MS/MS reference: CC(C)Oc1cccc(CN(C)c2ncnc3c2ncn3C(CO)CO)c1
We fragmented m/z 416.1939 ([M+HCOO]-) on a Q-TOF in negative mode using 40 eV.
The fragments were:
S (> 30 %): 296.152
M (5–30 %): 322.166; 238.075; 194.092
W (≤ 5 %): 148.051; 172.063; 147.054
Ion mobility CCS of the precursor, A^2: 200.6
